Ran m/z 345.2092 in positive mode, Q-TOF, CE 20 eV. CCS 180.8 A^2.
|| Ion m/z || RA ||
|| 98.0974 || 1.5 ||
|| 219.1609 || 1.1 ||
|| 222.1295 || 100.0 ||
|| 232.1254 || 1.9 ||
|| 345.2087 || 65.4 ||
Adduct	[M+H]+
Neutral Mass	344.2012
Candidate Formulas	C19H25FN4O (+2.0 ppm), C18H30ClFN2O (-3.3 ppm), C13H27F3N4O3 (-4.7 ppm); 33 CHNOPSFCl formulas within 10 ppm
Formula	C19H25FN4O
Fragments	222.1295 C13H17FNO+
Rdbe	9
Groups	tertiary amine, benzene ring, piperidine, aryl fluoride
Name	(3S)-3-[(2-fluorophenyl)methoxy]-1-({5H,6H,7H,8H-[1,2,4]triazolo[4,3-a]pyridin-3-yl}methyl)piperidine
Smiles	Fc1ccccc1COC1CCCN(Cc2nnc3n2CCCC3)C1
